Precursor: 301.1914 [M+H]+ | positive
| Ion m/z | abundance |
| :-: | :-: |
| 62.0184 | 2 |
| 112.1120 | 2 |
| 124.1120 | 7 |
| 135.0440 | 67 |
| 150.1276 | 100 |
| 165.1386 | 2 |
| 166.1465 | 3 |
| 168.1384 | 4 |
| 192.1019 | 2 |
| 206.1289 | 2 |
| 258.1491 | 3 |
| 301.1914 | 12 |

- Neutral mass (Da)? 300.1838
- Formula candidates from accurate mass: C10H26ClFN6O (+0.2 ppm), C18H24N2O2 (+1.2 ppm), C8H25FN8OS (-4.9 ppm), C17H29ClO2 (-4.9 ppm); 12 CHNOPSFCl formulas within 5 ppm
- Which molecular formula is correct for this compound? C18H24N2O2
- Sum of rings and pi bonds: 8
- 2D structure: c1ccc(OC)c(C(=O)N2CC(N3CC4CCCC4C3)C2)c1
- MS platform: Orbitrap ID-X
- Which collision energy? NCE 30
